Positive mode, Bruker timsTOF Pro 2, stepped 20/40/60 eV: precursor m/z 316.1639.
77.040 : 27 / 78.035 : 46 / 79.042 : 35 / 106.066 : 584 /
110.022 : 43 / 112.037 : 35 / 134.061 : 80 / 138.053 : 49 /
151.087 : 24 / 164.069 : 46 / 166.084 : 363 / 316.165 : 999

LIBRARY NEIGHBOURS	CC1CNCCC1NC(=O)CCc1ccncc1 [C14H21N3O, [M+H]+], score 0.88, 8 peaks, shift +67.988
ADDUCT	[M+H]+
NEUTRAL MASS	315.1558
CANDIDATE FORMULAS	C15H20F3N3O (+2.5 ppm), C17H21N3O3 (-5.3 ppm), C11H27Cl2N5O (-8.4 ppm); 31 CHNOPSFCl formulas within 10 ppm
FORMULA	C15H20F3N3O
PRECURSOR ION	C15H21F3N3O+
FRAGMENTS	166.084 C7H11F3N+, 138.053 C5H7F3N+, 134.061 C8H8NO+
SMILES	n1cccc(C(C)C(=O)NC2CCN(CC(F)(F)F)CC2)c1
